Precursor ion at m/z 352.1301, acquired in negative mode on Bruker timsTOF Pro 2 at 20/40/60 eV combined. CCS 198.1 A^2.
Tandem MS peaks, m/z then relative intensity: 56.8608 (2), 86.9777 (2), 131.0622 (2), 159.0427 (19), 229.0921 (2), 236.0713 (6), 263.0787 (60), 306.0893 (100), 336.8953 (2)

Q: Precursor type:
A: [M-H]-
Q: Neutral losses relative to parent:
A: C2H6O (ethanol) to 306.0893
Q: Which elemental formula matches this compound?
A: C19H19N3O4
Q: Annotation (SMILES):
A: CCOC(=O)NCC(=O)NC(c1cccnc1)c1cc2ccccc2o1
